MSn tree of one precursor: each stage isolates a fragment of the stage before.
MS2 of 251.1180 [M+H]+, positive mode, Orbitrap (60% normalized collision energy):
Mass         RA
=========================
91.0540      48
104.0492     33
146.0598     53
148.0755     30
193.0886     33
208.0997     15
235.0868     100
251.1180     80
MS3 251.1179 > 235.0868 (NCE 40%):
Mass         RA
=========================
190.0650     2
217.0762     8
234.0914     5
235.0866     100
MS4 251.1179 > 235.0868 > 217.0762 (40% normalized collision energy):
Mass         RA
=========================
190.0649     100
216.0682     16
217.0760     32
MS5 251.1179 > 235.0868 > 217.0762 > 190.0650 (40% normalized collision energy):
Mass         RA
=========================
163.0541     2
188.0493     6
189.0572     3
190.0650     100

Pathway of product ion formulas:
C16H15N2O+ -(CH4)-> C15H11N2O+ -(H2O)-> C15H9N2+ -(CHN)-> C14H8N+
Molecular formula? C16H14N2O. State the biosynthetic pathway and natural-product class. Alkaloids > Anthranilic acid alkaloids > Quinazoline alkaloids. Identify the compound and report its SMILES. Cn1c(Cc2ccccc2)nc(=O)c2ccccc21. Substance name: Arborine. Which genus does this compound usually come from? Glycosmis.
